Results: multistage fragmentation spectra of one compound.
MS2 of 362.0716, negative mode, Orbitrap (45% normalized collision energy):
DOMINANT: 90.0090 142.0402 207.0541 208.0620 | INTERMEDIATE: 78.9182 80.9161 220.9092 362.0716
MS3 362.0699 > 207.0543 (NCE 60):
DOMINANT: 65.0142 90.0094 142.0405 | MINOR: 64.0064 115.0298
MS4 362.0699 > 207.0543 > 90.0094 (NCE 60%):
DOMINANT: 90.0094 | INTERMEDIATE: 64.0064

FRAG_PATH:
C18H12N5O2S- -(C7H7O2S)-> C11H5N5-
Q: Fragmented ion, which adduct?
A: [M-H]-
Q: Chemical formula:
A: C18H13N5O2S
Q: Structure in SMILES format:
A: Cc1ccccc1S(=O)(=O)Nc1nc2nc3ccccc3n2cc1C#N
Q: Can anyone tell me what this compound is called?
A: N-(3-cyanopyrimido[1,2-a]benzimidazol-2-yl)-2-methylbenzenesulfonamide
